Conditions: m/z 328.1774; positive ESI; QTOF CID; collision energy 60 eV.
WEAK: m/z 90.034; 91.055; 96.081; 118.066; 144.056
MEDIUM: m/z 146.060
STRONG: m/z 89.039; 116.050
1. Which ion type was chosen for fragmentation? [M+H]+
2. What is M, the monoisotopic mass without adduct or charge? 327.1695
3. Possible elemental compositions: C14H30FNO2S2 (-0.2 ppm), C12H24F3N5S (-1.0 ppm), C17H21N5O2 (+1.8 ppm), C15H31Cl2NO2 (-9.4 ppm), C14H22F5N3 (-10.0 ppm); 30 CHNOPSFCl formulas within 10 ppm
4. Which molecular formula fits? C17H21N5O2
5. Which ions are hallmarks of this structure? 91.055 = benzyl/tropylium
6. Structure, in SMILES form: COc1ccc(C#N)cc1CN1CCCC(O)(Cn2ccnn2)C1
